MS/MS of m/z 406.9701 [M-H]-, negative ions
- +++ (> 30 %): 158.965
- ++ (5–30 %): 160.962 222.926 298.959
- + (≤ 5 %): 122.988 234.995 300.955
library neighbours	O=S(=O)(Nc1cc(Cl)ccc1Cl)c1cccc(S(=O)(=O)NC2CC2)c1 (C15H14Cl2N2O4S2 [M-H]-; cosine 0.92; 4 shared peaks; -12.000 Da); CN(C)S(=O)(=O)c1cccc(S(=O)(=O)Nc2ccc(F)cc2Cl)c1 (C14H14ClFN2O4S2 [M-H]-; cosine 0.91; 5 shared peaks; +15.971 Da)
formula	C14H14Cl2N2O4S2
precursor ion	C14H13Cl2N2O4S2-
fragments	222.926 C6H3Cl2NO2S-
groups	aniline nitrogen, sulfonamide, benzene ring, aryl chloride
name	N3-(2,5-dichlorophenyl)-N1,N1-dimethylbenzene-1,3-disulfonamide
smiles	CN(C)S(=O)(=O)c1cccc(S(=O)(=O)Nc2cc(Cl)ccc2Cl)c1
instrument	Bruker timsTOF Pro 2
collision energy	60 eV
ccs	178.6
